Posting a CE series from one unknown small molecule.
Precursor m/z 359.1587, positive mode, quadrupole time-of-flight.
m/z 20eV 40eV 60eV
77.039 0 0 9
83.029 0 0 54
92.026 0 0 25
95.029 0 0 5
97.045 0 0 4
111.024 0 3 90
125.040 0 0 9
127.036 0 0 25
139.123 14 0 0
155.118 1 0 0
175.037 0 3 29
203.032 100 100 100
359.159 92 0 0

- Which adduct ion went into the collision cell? [M+H]+
- For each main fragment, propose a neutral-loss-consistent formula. 203.032 C9H6F3O2+, 175.037 C8H6F3O+, 139.123 C8H15N2+, 127.036 C7H5F2+, 92.026 C6H4O+
- Based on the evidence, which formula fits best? C17H21F3N2O3
- Output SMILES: NC(=O)CCC1CCN(C(=O)c2ccc(OCC(F)(F)F)cc2)CC1
